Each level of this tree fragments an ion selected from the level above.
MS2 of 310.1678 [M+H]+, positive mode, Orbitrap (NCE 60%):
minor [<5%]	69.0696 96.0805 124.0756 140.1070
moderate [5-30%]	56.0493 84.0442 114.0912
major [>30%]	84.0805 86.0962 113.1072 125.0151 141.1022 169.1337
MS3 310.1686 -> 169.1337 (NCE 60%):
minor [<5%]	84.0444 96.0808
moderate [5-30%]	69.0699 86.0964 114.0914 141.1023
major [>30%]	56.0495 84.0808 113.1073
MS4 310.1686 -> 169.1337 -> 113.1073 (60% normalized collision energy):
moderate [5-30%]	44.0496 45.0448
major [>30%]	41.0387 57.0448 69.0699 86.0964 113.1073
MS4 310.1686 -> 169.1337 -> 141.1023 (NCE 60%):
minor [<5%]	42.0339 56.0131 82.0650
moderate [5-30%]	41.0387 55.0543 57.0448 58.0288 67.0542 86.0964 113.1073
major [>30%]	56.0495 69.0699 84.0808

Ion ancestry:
C16H25ClN3O+ -(C7H8ClN)-> C9H17N2O+ -(C3H4O)-> C6H13N2+
C16H25ClN3O+ -(C7H8ClN)-> C9H17N2O+ -(C2H4)-> C7H13N2O+
FORMULA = C16H24ClN3O
SMILES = NC(CCNCc1ccc(Cl)cc1)C(=O)N1CCCCC1
